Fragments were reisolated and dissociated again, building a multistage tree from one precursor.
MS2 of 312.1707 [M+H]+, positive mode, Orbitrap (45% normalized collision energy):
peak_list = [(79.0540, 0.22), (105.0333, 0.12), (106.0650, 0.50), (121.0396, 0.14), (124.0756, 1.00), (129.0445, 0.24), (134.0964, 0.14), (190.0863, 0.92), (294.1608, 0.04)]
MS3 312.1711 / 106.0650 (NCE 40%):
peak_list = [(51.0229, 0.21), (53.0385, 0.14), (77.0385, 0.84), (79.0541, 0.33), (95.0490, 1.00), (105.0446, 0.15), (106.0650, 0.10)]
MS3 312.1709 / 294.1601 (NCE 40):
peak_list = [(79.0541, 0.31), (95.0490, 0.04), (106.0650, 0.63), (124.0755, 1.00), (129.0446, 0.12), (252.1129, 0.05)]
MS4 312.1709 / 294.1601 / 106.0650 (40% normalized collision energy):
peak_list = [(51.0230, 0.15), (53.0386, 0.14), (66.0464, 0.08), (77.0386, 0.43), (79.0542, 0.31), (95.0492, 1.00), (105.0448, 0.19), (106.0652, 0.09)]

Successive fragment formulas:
C18H22N3O2+, minus C11H14N2O2 gives C7H8N+
C18H22N3O2+, minus H2O gives C18H20N3O+, minus C11H12N2O gives C7H8N+
Formula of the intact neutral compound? C18H21N3O2. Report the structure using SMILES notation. Cc1cc(C)cc(NC(=O)c2ccc(C(=O)NC(C)C)cc2)n1.
